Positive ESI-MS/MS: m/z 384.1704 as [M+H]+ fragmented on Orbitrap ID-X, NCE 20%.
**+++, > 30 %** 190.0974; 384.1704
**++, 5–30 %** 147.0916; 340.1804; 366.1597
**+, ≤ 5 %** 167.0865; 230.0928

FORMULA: C24H21N3O2
NEUTRAL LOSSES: H2O (water) to 366.1597
SMILES: Cc1nc2cccc(C)n2c(=O)c1NC(=O)Cc1ccc(-c2ccccc2)cc1
